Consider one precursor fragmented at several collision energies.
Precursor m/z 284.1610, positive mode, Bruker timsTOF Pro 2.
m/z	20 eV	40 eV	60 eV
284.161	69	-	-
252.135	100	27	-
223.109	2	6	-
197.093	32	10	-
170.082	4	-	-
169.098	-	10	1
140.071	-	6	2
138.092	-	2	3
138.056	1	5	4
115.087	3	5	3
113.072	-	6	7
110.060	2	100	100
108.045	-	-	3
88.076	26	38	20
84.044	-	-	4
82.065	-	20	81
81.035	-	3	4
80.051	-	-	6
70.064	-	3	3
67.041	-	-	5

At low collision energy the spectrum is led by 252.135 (C12H18N3O3+); at high energy, 110.060 (C6H8NO+) takes over.
Question: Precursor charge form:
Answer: [M+H]+
Question: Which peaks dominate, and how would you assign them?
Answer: 252.135 C12H18N3O3+, 197.093 C9H13N2O3+, 169.098 C8H13N2O2+, 110.060 C6H8NO+, 88.076 C4H10NO+, 82.065 C5H8N+
Question: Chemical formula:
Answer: C13H21N3O4
Question: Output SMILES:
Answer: COCCN1CC(C(=O)N2CCCNC(=O)C2)CC1=O
